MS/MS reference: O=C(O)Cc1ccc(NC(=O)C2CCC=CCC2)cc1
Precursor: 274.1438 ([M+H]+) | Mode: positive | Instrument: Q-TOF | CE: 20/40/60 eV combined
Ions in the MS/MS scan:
high (30-100%): 108.045 [C6H6NO+] 178.051 [C9H8NO3+] 274.145 [C16H20NO3+]. mid (5-30%): 77.039 [C6H5+] 79.055 [C6H7+] 95.086 [C7H11+] 97.102 [C7H13+] 106.065 [C7H8N+] 150.056 [C8H8NO2+] 228.139 [C15H18NO+]. low (0-5%): 89.039 [C7H5+] 135.045 [C8H7O2+] 152.071 [C8H10NO2+] 164.071 [C9H10NO2+] 246.150 [C15H20NO2+] 256.133 [C16H18NO2+].
Collision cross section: 170.8
